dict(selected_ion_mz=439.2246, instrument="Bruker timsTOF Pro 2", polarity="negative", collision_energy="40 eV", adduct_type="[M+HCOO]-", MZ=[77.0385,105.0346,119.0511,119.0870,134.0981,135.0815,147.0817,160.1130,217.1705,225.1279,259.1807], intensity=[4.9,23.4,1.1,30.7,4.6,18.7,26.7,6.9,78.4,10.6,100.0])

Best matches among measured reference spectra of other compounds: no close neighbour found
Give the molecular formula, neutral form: C24H30N2O3
Deduced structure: c1cccc(C(Oc2cccc(C(C)C)c2)C(=O)NC2CCN(C(C)=O)CC2)c1
